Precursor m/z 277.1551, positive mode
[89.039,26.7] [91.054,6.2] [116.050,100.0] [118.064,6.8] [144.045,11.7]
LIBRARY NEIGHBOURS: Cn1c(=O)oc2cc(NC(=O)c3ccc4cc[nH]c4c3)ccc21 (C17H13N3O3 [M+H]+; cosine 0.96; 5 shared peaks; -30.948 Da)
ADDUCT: [M+H]+
FORMULA: C15H20N2O3
FRAGMENTS: 144.045 C9H6NO+, 118.064 C8H8N+, 116.050 C8H6N+
GROUPS: amide, alcohol, methoxy, benzene ring, indole
SMILES: COCC(C)(CCO)NC(=O)c1ccc2[nH]ccc2c1
INSTRUMENT: Bruker timsTOF Pro 2
COLLISION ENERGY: 60 eV
CCS: 164.9
